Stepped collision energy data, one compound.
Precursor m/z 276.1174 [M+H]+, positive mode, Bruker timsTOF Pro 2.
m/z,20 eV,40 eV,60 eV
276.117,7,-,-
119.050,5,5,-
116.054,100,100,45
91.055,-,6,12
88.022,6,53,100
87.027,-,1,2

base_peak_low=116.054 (C5H10NS+); base_peak_high=88.022 (C3H6NS+)
Fragments	116.054 C5H10NS+; 91.055 C7H7+; 88.022 C3H6NS+
Formula	C14H17N3OS
Smiles	Cc1cccc(-c2nc(CN3CCSCC3)no2)c1
